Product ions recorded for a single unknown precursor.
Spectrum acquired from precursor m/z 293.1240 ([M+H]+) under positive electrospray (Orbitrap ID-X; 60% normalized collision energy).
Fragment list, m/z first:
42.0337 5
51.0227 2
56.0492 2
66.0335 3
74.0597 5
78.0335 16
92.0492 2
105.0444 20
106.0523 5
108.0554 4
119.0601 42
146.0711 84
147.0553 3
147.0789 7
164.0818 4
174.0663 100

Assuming [M+H]+, what neutral mass results? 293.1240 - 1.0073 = 292.1167 Da.
Q: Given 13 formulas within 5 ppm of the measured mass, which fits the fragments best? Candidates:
C8H17ClN8O2 +1.5 ppm, 49%
C13H16N4O4 -1.5 ppm, 67%
C14H17FN4S +3.2 ppm, 63%
m/z 74.0597: C3H8NO+ (C13H16N4O4); unassigned (C14H17FN4S).
C13H16N4O4 explains the most fragment signal, so it is taken as the formula (-1.5 ppm, 8 rings plus double bonds).
Explaining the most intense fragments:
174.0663 C9H8N3O+, loss of C4H9NO3
147.0789 C8H9N3+, loss of C5H8NO4
146.0711 C8H8N3+, loss of C5H9NO4
74.0597 C3H8NO+, loss of C10H9N3O3
42.0337 C2H4N+, loss of C11H13N3O4
Putative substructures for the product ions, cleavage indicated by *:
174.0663 *C(=O)c1cnc2cc(C)nn2c1C
147.0789 *c1cnc2cc(C)nn2c1C
146.0711 *c1cnc2cc(C)nn2c1C
74.0597 *NCC(*)(C)O
Everything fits Cc1cc2ncc(C(=O)NCC(C)(O)C(=O)O)c(C)n2n1, a C13H16N4O4 molecule.
